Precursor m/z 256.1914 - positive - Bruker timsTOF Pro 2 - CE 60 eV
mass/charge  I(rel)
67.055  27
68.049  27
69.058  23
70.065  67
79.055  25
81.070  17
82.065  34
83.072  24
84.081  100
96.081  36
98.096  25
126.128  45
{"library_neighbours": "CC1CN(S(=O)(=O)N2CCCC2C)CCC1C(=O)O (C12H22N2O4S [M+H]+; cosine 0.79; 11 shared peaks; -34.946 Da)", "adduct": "[M+H]+", "formula": "C14H25NO3", "smiles": "CC(C)C1(CO)CCN(C(=O)COCC2CC2)C1"}
